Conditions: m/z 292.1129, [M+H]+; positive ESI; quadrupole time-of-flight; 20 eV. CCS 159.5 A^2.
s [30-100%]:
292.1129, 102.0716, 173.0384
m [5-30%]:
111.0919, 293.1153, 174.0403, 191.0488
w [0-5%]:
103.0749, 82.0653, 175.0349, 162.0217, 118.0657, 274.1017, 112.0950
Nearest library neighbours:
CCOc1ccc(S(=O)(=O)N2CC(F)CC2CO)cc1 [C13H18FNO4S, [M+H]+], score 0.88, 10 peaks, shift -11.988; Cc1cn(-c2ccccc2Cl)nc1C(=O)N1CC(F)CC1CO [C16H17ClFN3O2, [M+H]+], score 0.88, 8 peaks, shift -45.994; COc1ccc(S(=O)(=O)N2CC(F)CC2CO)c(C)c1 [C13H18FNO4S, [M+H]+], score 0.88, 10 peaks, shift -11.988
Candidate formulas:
C11H18FN3O3S (+1.1 ppm), C16H15F2NO2 (-5.0 ppm), C9H18ClN7S (+8.0 ppm), C10H21Cl2F2N3 (-8.4 ppm), C19H17NS (-8.7 ppm); 37 CHNOPSFCl formulas within 10 ppm
Give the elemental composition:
C11H18FN3O3S
IHD?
4
Functional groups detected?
alcohol, sulfonamide, pyrrolidine, pyrazole
In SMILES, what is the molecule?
Cc1nn(C)c(C)c1S(=O)(=O)N1CC(F)CC1CO
